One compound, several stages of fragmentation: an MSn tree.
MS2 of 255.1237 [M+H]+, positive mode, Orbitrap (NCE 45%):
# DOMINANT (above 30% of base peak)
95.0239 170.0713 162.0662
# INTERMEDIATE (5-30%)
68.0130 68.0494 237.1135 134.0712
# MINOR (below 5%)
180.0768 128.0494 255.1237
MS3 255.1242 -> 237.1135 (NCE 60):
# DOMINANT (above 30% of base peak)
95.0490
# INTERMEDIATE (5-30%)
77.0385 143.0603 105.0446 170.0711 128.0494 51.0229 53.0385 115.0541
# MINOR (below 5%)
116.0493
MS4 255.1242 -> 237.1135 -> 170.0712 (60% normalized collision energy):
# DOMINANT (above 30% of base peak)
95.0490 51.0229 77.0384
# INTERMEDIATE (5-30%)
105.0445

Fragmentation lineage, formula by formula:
C14H15N4O+ -(H2O)-> C14H13N4+ -(C4H5N)-> C10H8N3+
{"formula": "C14H14N4O", "smiles": "Nc1nc(C2CC2)ncc1C(=O)Nc1ccccc1"}
